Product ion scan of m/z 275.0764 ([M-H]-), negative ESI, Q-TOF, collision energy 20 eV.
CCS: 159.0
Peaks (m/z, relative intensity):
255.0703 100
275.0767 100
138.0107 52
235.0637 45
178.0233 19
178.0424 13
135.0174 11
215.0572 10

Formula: C10H11F3N4O2
Precursor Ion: C10H10F3N4O2-
Fragments: 255.0703 C10H9F2N4O2-, 235.0637 C10H8FN4O2-, 178.0424 C8H5FN3O-, 178.0233 C5H3F3N3O-, 138.0107 C5HFN3O-
Smiles: CN1CC(NC(=O)c2nc[nH]c2C(F)(F)F)CC1=O
